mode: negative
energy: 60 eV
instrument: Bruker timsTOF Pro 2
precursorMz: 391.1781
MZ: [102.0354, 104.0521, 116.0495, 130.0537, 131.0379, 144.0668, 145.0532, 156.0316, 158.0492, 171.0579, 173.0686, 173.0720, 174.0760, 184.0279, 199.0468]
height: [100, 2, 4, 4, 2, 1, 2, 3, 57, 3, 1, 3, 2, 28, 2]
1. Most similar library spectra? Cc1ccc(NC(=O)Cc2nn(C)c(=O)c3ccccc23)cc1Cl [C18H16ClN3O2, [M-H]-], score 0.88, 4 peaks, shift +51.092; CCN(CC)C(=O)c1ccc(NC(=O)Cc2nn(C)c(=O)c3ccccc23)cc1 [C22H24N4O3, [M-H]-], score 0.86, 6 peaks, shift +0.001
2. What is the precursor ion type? [M-H]-
3. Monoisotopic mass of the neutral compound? 392.1848
4. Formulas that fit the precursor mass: C22H24N4O3 (+1.4 ppm), C16H31F3O5S (+2.4 ppm), C19H28ClF3N2O (+2.9 ppm), C15H29FN6OS2 (+6.5 ppm), C18H28N6S2 (+9.4 ppm); 92 CHNOPSFCl formulas within 10 ppm
5. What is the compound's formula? C22H24N4O3
6. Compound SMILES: Cn1nc(CC(=O)Nc2ccc(CN3CCOCC3)cc2)c2ccccc2c1=O
